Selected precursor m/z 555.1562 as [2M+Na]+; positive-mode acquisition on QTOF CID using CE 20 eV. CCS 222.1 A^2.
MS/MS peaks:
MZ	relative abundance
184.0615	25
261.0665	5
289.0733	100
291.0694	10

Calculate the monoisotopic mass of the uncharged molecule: 266.0837. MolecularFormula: C11H14N4O2S.
